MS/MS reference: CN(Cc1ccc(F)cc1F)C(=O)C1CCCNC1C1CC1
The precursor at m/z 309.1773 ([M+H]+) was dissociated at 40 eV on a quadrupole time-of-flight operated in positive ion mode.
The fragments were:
127.0358 (100) 240.1198 (25) 152.1075 (10) 124.1124 (10) 82.0654 (8) 81.0700 (3) 67.0543 (2)
